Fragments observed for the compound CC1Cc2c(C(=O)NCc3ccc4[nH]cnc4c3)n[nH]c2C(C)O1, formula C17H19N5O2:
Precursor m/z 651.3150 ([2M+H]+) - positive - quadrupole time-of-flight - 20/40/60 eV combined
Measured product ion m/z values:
less abundant, 5 to 30%: 178.087; 283.145
abundant, over 30%: 131.061 [C8H7N2+]; 326.163 [C17H20N5O2+]
